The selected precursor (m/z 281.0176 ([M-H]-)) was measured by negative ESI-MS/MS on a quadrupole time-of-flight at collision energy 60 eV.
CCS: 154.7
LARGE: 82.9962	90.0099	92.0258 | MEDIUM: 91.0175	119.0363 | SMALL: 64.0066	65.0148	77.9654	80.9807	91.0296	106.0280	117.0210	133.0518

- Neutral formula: C10H10N4O2S2
- Predicted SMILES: CCn1ncc(C#N)c1NS(=O)(=O)c1cccs1
